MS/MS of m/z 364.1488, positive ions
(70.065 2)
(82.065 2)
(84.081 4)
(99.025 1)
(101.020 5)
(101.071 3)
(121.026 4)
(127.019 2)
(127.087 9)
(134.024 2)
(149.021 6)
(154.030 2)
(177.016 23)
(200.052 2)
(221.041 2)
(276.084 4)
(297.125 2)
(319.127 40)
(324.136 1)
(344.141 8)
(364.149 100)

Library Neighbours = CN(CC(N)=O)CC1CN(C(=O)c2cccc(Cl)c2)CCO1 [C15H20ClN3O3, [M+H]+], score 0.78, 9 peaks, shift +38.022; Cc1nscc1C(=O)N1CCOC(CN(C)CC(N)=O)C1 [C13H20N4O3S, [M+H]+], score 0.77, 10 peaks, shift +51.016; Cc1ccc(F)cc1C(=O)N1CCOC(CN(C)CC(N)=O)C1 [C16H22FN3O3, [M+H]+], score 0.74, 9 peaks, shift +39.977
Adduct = [M+H]+
Neutral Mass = 363.1406
Formula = C15H20F3N3O4
Fragments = 319.127 C14H18F3N2O3+, 177.016 C7H4F3O2+, 127.087 C6H11N2O+
Smiles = Cc1cc(C(=O)N2CCOC(CN(C)CC(N)=O)C2)c(C(F)(F)F)o1
Instrument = Bruker timsTOF Pro 2
Collision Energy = 20/40/60 eV combined
Ccs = 175.6
